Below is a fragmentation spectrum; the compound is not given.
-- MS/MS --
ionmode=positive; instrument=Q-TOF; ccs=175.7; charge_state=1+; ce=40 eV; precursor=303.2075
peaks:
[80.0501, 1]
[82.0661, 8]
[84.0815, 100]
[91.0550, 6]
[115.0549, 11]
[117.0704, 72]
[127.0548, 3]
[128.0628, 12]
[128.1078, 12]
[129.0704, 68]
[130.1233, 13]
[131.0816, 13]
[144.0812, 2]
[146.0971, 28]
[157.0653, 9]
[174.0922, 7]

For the [M+H]+ case the neutral comes to 303.2075 - 1.0073 = 302.2002 Da.
The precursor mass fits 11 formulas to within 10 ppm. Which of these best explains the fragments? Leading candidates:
C15H27FN2O3 -1.1 ppm, 34%
C18H26N2O2 +2.6 ppm, 94%
C11H23FN8O +7.7 ppm, 39%
Most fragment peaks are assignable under C18H26N2O2, so it is kept (+2.6 ppm, RDBE 7).
Product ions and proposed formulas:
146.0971 C10H12N+, loss of C8H15NO2
130.1233 C7H16NO+, loss of C11H11NO
129.0704 C10H9+, loss of C8H18N2O2
117.0704 C9H9+, loss of C9H18N2O2
84.0815 C5H10N+, loss of C13H17NO2; tetrahydropyridinium (piperidine type)
These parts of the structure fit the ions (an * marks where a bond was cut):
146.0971 *Cc1cccc2c1CCNC2
130.1233 *N1CCCC(OCC)C1
84.0815 *C1CCCN(*)C1
Result: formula C18H26N2O2, SMILES CCOC1CCCN(C(=O)Cc2cccc3c2CCNC3)C1
